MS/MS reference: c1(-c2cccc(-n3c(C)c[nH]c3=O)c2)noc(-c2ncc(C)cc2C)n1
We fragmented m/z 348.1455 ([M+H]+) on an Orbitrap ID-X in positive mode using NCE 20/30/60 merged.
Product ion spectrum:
(79.0539;23) [C6H7+] (95.0487;6) (106.0648;23) [C7H8N+] (124.0754;100) (152.0706;71) (348.1442;7) [C19H18N5O2+].
